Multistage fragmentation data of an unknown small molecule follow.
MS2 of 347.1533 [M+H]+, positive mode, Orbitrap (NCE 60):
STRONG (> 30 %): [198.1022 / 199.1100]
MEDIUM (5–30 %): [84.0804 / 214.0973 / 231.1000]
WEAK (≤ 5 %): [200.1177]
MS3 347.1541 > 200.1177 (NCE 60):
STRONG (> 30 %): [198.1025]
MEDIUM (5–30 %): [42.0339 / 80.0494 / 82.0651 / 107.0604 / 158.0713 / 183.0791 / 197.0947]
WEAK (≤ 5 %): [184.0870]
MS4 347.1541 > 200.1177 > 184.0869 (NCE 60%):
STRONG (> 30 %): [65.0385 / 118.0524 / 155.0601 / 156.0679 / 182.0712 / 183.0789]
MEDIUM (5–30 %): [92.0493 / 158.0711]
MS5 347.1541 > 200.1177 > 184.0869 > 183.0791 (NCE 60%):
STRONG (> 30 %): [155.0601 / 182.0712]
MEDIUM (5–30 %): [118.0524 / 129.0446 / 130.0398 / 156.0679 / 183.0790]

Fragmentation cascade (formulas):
C17H23N4O2S+ -(C5H9NO2S)-> C12H14N3+ -(CH4)-> C11H10N3+ -(H)-> C11H9N3+
Formula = C17H22N4O2S
Smiles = n1c(C)cc(C)nc1Nc1ccc(S(=O)(=O)N2CCCCC2)cc1
